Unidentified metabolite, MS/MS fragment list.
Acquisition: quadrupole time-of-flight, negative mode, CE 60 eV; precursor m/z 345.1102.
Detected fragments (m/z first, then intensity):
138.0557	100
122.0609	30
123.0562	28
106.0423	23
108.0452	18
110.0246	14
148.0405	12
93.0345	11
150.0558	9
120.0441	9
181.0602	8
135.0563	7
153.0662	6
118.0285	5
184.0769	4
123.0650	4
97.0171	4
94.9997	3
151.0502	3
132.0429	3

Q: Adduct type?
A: [M-H]-
Q: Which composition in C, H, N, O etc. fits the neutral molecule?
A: C17H18N2O6
Q: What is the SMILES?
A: O=C(O)COc1cccc(CNC(=O)c2ncoc2C2CCCO2)c1
Q: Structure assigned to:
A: 2-[3-({[5-(oxolan-2-yl)-1,3-oxazol-4-yl]formamido}methyl)phenoxy]acetic acid
